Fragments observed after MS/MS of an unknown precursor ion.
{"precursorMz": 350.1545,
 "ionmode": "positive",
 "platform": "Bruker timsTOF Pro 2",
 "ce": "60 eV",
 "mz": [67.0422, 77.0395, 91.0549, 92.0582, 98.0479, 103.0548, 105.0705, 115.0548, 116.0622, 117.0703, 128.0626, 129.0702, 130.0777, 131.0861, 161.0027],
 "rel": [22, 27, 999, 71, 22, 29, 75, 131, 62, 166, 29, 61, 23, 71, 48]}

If [M+H]+ is correct, the neutral compound is 350.1545 - 1.0073 = 349.1472 Da.
Mass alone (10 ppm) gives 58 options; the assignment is C17H23N3O3S, error +3.5 ppm, RDBE 8.
The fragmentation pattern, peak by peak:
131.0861 C10H11+, loss of C7H13N3O3S
129.0702 C10H9+, loss of C7H15N3O3S
117.0703 C9H9+, loss of C8H15N3O3S
116.0622 C9H8+, loss of C8H16N3O3S
115.0548 C9H7+, loss of C8H17N3O3S
105.0705 C8H9+, loss of C9H15N3O3S
91.0549 C7H7+, loss of C10H17N3O3S; benzyl/tropylium
The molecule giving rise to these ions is CCC1(Cc2ccccc2)CCCN1S(=O)(=O)c1c(N)noc1C (C17H23N3O3S).
